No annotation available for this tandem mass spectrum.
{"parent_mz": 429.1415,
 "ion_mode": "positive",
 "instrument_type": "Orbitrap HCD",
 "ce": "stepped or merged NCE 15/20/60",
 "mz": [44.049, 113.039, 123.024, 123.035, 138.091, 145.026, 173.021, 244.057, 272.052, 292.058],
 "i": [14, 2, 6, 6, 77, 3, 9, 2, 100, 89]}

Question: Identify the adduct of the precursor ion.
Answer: [M+H]+
Question: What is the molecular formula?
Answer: C23H19F3N2O3
Question: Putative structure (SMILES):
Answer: c1ccc(NC(=O)c2ccccc2C(F)(F)F)c(C(=O)NCCOc2ccccc2)c1
Question: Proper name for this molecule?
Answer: N-(2-phenoxyethyl)-2-{[2-(trifluoromethyl)benzoyl]amino}benzamide
